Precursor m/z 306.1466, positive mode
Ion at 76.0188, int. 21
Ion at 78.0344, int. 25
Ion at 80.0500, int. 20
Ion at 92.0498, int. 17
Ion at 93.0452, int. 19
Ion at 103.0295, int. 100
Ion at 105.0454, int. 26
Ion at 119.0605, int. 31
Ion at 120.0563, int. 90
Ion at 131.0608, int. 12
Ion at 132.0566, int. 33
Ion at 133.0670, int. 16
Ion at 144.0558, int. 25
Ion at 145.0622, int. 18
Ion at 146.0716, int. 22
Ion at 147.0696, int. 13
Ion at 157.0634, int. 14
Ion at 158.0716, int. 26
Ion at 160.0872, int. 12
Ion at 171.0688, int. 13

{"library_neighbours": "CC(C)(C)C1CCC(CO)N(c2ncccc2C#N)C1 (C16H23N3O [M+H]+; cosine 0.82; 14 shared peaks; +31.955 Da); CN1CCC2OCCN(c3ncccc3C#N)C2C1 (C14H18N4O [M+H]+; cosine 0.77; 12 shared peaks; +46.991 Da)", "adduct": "[M+H]+", "formula": "C16H15N7", "precursor_ion": "C16H16N7+", "fragments": "158.0716 C9H8N3+, 144.0558 C8H6N3+, 132.0566 C7H6N3+, 120.0563 C6H6N3+, 119.0605 C7H7N2+, 105.0454 C6H5N2+, 103.0295 C6H3N2+, 78.0344 C5H4N+", "rdbe": "13", "smiles": "Cc1cc2c(N3CC(Nc4ncccc4C#N)C3)nccn2n1", "instrument": "Bruker timsTOF Pro 2", "collision_energy": "60 eV", "ccs": "177.5"}
